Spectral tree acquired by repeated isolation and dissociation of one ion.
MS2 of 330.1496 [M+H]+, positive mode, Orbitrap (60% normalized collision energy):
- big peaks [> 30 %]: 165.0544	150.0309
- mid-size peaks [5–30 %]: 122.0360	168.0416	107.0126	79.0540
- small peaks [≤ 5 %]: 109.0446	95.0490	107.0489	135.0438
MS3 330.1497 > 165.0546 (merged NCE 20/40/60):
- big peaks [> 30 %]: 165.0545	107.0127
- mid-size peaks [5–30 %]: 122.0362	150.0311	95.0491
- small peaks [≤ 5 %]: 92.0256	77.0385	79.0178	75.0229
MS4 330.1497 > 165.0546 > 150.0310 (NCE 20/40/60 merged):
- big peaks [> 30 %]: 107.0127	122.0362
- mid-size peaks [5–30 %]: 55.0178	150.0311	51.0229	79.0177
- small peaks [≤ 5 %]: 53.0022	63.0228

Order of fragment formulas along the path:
C19H21FNO3+ -(C10H12FN)-> C9H9O3+ -(CH3)-> C8H6O3+
formula: C19H20FNO3
smiles: COc1cccc(OC)c1C(=O)N1CCC(c2cccc(F)c2)C1
